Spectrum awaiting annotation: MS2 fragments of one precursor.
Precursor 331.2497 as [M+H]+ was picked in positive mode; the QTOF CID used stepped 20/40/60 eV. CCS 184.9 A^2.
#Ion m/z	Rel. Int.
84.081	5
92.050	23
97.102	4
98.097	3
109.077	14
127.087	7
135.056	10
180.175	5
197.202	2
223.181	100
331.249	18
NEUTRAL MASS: 330.2420
PRECURSOR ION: C19H31N4O+
FRAGMENTS: 223.181 C13H23N2O+; 109.077 C6H9N2+; 92.050 C6H6N+
DIAGNOSTIC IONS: 84.081 = tetrahydropyridinium (piperidine type)
FORMULA: C19H30N4O
RDBE: 7
GROUPS: tertiary amine, urea, pyridine, piperidine
SMILES: c1cccnc1CNC(=O)NC1CCN(CC2CCCCC2)CC1
